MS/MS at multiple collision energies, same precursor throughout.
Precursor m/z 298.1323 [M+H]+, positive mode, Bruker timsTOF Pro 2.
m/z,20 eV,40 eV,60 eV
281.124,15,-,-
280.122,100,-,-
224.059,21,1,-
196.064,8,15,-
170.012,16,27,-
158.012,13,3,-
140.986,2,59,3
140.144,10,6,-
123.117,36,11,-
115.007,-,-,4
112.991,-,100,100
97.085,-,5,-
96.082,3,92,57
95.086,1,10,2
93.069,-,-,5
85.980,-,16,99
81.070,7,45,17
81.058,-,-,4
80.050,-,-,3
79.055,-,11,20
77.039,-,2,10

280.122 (C14H19ClN3O+) dominates at low energy and 112.991 (C4H2ClN2+) at high energy.
{"formula": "C14H20ClN3O2", "smiles": "C(O)C1(CC(C)C)CCCN1C(=O)c1ncncc1Cl"}
